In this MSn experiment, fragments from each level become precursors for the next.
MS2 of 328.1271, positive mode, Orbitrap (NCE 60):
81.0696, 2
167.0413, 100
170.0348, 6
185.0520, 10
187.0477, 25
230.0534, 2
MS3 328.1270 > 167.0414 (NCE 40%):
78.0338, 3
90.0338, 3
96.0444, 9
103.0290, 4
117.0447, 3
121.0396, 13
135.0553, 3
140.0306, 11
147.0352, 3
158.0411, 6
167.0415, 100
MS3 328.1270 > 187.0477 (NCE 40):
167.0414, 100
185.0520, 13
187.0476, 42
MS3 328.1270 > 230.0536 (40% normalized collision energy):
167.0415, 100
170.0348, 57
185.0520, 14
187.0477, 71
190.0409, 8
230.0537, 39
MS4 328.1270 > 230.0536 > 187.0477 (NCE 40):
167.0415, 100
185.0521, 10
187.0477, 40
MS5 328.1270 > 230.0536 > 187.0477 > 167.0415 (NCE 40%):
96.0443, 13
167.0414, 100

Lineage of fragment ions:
C15H17F3N3O2+ -(C7H12FNO2)-> C8H5F2N2+
C15H17F3N3O2+ -(C7H11NO2)-> C8H6F3N2+
C15H17F3N3O2+ -(C6H10O)-> C9H7F3N3O+ -(CHNO)-> C8H6F3N2+ -(FH)-> C8H5F2N2+
1. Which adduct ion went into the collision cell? [M+H]+
2. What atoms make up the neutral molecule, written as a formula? C15H16F3N3O2
3. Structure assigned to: N-[(1r,4r)-4-hydroxycyclohexyl]-2-(trifluoromethyl)imidazo[1,2-a]pyridine-3-carboxamide
4. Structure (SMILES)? O=C(NC1CCC(O)CC1)c1c(C(F)(F)F)nc2ccccn12
